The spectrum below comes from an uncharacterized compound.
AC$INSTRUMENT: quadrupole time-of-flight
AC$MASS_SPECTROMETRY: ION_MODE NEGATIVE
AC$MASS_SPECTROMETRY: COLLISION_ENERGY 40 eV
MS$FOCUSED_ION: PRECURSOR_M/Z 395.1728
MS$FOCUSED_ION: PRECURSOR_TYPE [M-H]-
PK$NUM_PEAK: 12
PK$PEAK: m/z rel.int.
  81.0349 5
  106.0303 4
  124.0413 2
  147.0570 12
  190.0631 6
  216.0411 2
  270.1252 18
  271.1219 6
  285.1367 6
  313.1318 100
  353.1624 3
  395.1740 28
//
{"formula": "C21H24N4O4", "rdbe": "12", "smiles": "Cc1ccc(C(=O)NCC2CCN(C(=O)c3cc(-c4ccc(C)o4)n[nH]3)CC2)o1", "name": "5-methyl-N-({1-[3-(5-methylfuran-2-yl)-1H-pyrazole-5-carbonyl]piperidin-4-yl}methyl)furan-2-carboxamide"}
